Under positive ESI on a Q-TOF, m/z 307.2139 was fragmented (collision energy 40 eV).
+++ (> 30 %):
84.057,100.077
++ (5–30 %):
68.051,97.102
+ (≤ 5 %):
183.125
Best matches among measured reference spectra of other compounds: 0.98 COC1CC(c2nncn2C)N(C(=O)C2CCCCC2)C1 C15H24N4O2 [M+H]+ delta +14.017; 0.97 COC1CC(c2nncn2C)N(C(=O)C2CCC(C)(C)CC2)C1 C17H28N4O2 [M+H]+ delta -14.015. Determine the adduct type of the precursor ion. [M+H]+. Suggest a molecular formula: C16H26N4O2. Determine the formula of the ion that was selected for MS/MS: C16H27N4O2+. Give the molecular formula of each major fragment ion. 100.077 C5H10NO+, 97.102 C7H13+, 84.057 C3H6N3+, 68.051 C4H6N+. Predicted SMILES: COC1CC(c2nncn2C)N(C(=O)C2CCCCCC2)C1.
